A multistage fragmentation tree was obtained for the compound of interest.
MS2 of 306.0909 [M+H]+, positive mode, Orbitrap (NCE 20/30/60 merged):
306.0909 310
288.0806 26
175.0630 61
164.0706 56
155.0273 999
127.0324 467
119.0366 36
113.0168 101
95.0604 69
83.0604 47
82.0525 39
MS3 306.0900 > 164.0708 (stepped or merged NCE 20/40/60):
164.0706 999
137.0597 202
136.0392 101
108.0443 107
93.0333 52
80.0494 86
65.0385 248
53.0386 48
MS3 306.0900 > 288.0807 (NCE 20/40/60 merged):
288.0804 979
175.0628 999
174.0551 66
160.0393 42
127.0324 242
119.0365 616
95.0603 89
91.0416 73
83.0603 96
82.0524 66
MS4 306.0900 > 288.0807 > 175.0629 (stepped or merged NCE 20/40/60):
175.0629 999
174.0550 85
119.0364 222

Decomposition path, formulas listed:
C14H16N3O3S+ -(C5H6N2OS)-> C9H10NO2+
C14H16N3O3S+ -(H2O)-> C14H14N3O2S+ -(C4H5N2S)-> C10H9NO2+
formula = C14H15N3O3S
smiles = Cn1ccnc1SCC(=O)Nc1ccc2c(c1)OCCO2
name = N-(2,3-dihydro-1,4-benzodioxin-6-yl)-2-[(1-methyl-1H-imidazol-2-yl)sulfanyl]acetamide
